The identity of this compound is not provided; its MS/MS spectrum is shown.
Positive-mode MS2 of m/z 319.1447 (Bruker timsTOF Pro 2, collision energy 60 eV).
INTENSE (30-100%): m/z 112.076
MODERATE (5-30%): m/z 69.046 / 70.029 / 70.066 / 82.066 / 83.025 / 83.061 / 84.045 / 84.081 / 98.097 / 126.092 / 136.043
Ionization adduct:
[M+H]+
Empirical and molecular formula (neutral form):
C12H22N4O4S
Output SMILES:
CCS(=O)(=O)NCCN1CC(C)OC(c2nc(C)no2)C1
Identify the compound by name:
N-{2-[(2R,6R)-2-methyl-6-(3-methyl-1,2,4-oxadiazol-5-yl)morpholin-4-yl]ethyl}ethane-1-sulfonamide
